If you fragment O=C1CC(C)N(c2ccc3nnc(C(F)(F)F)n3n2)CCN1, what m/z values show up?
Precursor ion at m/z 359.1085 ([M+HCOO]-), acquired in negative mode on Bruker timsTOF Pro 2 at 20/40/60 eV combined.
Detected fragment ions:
DOMINANT (over 30%): 202.0349 257.0751 313.1017 | INTERMEDIATE (5 to 30%): 92.0490 149.0197 187.0252 202.0262 273.0709 314.0950 315.1169 | MINOR (up to 5%): 107.0383 108.0049 175.0213 359.1076
CCS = 176.3
